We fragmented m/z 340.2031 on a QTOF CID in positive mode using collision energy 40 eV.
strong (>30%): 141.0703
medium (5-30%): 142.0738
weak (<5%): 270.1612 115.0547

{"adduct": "[M+H]+", "formula": "C20H25N3O2", "smiles": "CC(=O)NC(C)C(=O)N1CCN(Cc2cccc3ccccc23)CC1"}
